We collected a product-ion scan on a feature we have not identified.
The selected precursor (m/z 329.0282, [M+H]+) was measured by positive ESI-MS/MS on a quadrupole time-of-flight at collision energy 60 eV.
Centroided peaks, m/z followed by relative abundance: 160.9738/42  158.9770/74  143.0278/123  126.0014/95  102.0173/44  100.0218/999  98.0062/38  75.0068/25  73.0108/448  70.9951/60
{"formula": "C14H14Cl2N2OS", "groups": "amide, benzene ring, thiazole, aryl chloride", "smiles": "Cc1ncsc1C(=O)NC(C)(C)c1ccc(Cl)c(Cl)c1"}
